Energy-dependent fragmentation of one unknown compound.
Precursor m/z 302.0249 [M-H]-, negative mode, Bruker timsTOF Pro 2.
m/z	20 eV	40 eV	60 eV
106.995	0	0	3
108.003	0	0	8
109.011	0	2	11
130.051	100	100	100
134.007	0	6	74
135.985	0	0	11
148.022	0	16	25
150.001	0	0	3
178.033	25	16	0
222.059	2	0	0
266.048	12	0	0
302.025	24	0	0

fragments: 266.048 C12H12NO4S-; 178.033 C9H8NOS-; 148.022 C8H6NS-; 135.985 C6H2NOS-; 134.007 C7H4NS-; 130.051 C5H8NO3-; 109.011 C6H5S-
formula: C12H14ClNO4S
smiles: CC(C(=O)N1CCOC(C(=O)O)C1)c1ccc(Cl)s1
